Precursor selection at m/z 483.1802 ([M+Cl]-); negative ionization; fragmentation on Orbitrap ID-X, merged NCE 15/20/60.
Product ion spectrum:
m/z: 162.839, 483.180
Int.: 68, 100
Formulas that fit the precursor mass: C25H28N4O4 (-0.6 ppm), C20H31F3N4O2S (-2.6 ppm), C20H37ClF3O3P (-2.9 ppm); 82 CHNOPSFCl formulas within 5 ppm
What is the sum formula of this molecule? C25H28N4O4
